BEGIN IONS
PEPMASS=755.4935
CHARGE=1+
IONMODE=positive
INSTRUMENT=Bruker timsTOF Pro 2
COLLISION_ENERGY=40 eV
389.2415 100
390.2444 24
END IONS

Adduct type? [2M+Na]+
Which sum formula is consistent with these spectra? C20H34N2O4
Assigned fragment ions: 389.2415 C20H34N2NaO4+
